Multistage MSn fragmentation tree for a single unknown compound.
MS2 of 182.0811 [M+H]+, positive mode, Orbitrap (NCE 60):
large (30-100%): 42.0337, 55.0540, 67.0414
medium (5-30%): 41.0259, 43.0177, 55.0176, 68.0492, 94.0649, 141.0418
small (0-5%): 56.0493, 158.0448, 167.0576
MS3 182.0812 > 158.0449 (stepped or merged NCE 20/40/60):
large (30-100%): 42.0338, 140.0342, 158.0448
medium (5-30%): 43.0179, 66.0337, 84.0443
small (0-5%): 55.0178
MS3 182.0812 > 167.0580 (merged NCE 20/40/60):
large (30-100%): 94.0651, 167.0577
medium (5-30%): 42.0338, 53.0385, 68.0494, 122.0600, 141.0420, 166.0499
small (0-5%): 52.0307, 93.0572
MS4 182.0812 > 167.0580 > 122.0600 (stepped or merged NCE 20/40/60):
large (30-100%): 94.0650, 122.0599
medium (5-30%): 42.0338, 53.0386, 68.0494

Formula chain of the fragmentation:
C9H12NO3+ -(CH3)-> C8H9NO3+ -(CHO2)-> C7H8NO+
FORMULA	C9H11NO3
SMILES	Cc1nc(CC2CC2)oc1C(=O)O
NAME	2-(cyclopropylmethyl)-4-methyl-1,3-oxazole-5-carboxylic acid
